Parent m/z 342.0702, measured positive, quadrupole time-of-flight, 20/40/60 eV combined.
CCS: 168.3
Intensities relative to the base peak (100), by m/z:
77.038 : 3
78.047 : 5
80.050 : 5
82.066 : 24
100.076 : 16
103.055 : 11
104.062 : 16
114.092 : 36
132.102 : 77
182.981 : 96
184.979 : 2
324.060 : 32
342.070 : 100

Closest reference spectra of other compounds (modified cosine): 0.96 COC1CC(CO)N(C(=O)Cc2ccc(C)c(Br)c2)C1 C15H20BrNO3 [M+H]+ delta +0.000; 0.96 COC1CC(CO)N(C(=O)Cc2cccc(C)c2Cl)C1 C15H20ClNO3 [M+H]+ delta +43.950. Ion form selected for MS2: [M+H]+. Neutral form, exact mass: 341.0627. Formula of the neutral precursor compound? C15H20BrNO3. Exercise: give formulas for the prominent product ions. 324.060 C15H19BrNO2+; 182.981 C8H8Br+; 132.102 C6H14NO2+; 114.092 C6H12NO+; 82.066 C5H8N+. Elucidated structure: c1(C)c(Br)cccc1CC(=O)N1CC(OC)CC1CO.
